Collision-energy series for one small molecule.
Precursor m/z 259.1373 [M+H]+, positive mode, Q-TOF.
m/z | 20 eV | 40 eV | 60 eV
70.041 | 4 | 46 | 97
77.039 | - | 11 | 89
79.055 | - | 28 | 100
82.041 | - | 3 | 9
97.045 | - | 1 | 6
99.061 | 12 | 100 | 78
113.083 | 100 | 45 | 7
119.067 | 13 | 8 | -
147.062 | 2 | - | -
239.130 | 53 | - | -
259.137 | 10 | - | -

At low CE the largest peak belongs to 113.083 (C4H9N4+); by high CE, 79.055 (C6H7+) is largest.
1. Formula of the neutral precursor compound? C11H16F2N4O
2. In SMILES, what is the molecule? CN(Cc1ncn[nH]1)C(=O)C1CCC(F)(F)CC1
